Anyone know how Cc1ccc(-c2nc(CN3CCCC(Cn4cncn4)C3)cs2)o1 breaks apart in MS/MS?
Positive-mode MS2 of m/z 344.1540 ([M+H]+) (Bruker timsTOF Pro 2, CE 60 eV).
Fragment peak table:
moz = { 108.045,178.033,70.995,150.038,136.023,123.027,107.049,134.061,160.022,117.058,109.011 };
ab = { 100,88,39,11,7,6,5,4,3,3,2 };
annotation = ["","C9H8NOS+","","C8H8NS+","C7H6NS+","","","","C9H6NS+","",""]
Ion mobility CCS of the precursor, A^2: 178.9
